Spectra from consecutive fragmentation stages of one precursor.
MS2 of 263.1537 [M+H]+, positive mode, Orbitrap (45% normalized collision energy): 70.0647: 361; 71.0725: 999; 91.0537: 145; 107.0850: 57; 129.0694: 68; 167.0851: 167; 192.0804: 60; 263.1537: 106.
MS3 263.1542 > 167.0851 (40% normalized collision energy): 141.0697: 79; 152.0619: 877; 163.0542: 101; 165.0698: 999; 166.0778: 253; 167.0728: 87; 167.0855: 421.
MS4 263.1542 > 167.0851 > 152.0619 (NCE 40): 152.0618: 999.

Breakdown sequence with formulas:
C18H19N2+ -(C5H8N2)-> C13H11+ -(CH3)-> C12H8+
1. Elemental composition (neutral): C18H18N2
2. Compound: (S)-2,2-diphenyl-2-(pyrrolidin-3-yl)acetonitrile
3. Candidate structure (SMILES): N#CC(c1ccccc1)(c1ccccc1)C1CCNC1
